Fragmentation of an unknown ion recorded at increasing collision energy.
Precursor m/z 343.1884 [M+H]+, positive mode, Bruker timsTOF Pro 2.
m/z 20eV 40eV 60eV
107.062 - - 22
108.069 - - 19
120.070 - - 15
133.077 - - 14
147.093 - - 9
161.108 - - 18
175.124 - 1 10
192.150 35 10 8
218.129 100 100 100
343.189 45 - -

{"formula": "C17H22N6O2", "name": "3-(6-methoxypyrimidin-4-yl)-1-{[1-(pyridin-4-yl)piperidin-4-yl]methyl}urea", "smiles": "COc1cc(NC(=O)NCC2CCN(c3ccncc3)CC2)ncn1"}
